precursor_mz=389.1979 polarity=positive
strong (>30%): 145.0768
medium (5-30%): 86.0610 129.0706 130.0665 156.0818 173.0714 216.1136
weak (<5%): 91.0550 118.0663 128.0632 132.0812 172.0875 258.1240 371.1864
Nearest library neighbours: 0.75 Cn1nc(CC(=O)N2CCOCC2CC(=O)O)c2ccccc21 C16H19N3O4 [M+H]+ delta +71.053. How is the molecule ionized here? [M+H]+. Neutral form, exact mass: 388.1899. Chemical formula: C23H24N4O2. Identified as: 1-{3-[(1H-indol-3-yl)methyl]morpholin-4-yl}-2-(1-methyl-1H-indazol-3-yl)ethan-1-one. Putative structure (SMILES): Cn1nc(CC(=O)N2CCOCC2Cc2c[nH]c3ccccc23)c2ccccc21. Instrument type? Bruker timsTOF Pro 2. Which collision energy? 40 eV. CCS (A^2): 186.0.
